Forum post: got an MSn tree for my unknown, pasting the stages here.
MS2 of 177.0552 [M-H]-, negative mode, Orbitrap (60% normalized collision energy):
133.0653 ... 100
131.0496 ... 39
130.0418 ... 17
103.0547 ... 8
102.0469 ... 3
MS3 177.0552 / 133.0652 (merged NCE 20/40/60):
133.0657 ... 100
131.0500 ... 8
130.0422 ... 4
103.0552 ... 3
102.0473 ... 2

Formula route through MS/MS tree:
C10H9O3-, minus CO2 gives C9H9O-
Formula: C10H10O3. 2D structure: O=C(O)C1CCc2cccc(O)c21.
